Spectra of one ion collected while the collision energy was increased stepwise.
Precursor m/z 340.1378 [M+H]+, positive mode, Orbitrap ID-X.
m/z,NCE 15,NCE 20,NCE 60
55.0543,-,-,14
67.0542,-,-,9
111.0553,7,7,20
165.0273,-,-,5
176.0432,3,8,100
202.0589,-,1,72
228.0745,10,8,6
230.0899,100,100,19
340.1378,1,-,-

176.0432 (C6H5F3N3+) becomes the base peak at high energy, while 230.0899 (C10H11F3N3+) holds that role at low energy.
Suggest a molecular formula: C15H16F3N5O. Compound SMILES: Cc1cnc(OC2CCN(c3nccc(C(F)(F)F)n3)CC2)nc1.
